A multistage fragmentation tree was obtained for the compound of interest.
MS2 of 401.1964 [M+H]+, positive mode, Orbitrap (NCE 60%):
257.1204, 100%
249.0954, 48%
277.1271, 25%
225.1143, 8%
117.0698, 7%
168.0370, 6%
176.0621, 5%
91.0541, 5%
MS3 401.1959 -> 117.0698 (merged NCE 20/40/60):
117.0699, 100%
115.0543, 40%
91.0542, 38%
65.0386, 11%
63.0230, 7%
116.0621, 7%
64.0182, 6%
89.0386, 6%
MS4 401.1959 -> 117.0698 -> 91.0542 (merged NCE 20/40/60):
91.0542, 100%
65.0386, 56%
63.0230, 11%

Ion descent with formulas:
C22H24F3N4+ -(C13H15F3N4)-> C9H9+ -(C2H2)-> C7H7+
Formula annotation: C22H23F3N4. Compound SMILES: C1CN(c2ccn3c(CC4CC4)nnc3c2C(F)(F)F)CCC1c1ccccc1.
